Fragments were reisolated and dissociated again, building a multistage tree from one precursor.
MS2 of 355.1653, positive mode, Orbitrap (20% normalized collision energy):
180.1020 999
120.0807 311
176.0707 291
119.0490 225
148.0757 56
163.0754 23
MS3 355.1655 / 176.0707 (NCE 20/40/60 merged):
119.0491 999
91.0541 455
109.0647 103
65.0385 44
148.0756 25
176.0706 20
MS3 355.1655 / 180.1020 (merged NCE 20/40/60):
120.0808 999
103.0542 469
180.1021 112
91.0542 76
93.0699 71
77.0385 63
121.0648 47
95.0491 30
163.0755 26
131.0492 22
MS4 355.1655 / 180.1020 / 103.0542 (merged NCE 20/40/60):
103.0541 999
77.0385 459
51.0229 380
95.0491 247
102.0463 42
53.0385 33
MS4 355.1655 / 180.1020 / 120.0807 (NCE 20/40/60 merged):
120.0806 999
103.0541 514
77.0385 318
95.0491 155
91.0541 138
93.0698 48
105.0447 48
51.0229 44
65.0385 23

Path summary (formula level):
C20H23N2O4+, minus C10H13NO2 gives C10H10NO2+
C20H23N2O4+, minus C10H9NO2 gives C10H14NO2+, minus C2H7NO2 gives C8H7+
C20H23N2O4+, minus C10H9NO2 gives C10H14NO2+, minus C2H4O2 gives C8H10N+
- Which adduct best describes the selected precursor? [M+H]+
- Give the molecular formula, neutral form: C20H22N2O4
- Structure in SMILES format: COC(=O)C(Cc1ccccc1)NC(=O)CNC(=O)c1ccc(C)cc1
